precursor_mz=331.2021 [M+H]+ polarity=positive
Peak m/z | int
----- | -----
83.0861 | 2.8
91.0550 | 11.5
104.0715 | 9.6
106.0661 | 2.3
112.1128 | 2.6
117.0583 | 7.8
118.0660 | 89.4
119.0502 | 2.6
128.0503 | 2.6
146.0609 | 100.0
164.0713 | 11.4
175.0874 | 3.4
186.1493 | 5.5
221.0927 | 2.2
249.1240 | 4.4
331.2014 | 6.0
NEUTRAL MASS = 330.1943
FORMULA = C19H26N2O3
PRECURSOR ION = C19H27N2O3+
FRAGMENTS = 146.0609 C9H8NO+, 118.0660 C8H8N+, 91.0550 C7H7+
SMILES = CCOC(=O)CN(C(=O)C1CC1c1cccnc1)C1CCCCC1
INSTRUMENT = Bruker timsTOF Pro 2
COLLISION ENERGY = 40 eV
CCS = 189.5
